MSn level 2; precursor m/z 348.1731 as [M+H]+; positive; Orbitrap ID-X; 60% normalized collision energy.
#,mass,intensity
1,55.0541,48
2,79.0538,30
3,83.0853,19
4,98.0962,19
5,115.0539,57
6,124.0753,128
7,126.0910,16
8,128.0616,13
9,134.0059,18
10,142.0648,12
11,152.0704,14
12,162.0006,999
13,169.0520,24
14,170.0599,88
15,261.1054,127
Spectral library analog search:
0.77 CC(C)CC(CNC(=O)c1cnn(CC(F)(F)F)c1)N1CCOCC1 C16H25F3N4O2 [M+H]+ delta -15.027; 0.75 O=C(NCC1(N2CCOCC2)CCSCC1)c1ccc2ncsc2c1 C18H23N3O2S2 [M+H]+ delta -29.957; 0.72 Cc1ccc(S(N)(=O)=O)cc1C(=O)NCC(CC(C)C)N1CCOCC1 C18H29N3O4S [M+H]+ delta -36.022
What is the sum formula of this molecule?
C18H25N3O2S
Molecule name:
N-[4-(1-azepanylcarbonyl)phenyl]-N'-isobutyrylthiourea
Structure, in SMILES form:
CC(C)C(=O)NC(=S)Nc1ccc(C(=O)N2CCCCCC2)cc1
